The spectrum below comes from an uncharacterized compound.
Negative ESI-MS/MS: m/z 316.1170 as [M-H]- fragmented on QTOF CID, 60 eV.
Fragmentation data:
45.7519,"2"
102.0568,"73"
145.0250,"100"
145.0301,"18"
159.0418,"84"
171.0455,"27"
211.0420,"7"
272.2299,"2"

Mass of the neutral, [M-H]- basis: 316.1170 + 1.0073 = 317.1243 Da
46 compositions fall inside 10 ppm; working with C15H18F3NO3 (+1.3 ppm; RDBE 6).
Reading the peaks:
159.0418 C8H6F3-, loss of C7H11NO3
145.0250 C7H4F3-, loss of C8H13NO3
102.0568 C4H8NO2-, loss of C11H9F3O
Solution: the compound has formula C15H18F3NO3 and SMILES C(F)(F)(F)c1cccc(C(C)CC(=O)N(C)CCC(=O)O)c1.
